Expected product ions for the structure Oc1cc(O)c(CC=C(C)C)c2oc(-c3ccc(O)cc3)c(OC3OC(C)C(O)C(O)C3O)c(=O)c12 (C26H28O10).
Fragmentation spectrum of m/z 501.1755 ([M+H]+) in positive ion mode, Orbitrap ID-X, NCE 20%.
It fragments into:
71.0486 / 87, 85.0279 / 132, 129.0540 / 82, 355.1172 / 999
